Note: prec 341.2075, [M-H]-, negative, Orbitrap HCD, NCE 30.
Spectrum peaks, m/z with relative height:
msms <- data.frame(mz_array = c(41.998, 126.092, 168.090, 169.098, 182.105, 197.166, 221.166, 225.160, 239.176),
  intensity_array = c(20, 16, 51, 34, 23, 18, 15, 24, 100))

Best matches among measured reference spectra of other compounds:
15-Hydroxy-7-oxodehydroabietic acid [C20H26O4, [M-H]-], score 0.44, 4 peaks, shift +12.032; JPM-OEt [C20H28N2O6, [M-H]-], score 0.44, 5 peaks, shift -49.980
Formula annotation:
C17H30N2O5
Formula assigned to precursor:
C17H29N2O5-
Assigned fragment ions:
239.176 C13H23N2O2-; 169.098 C8H13N2O2-; 168.090 C8H12N2O2-
Fingerprint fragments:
41.998 = cyanate
Unsaturation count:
4
Assigned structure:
CCOC(=O)C1OC1C(=O)NC(CC(C)C)C(=O)NCCC(C)C
Name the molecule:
Aloxistatin
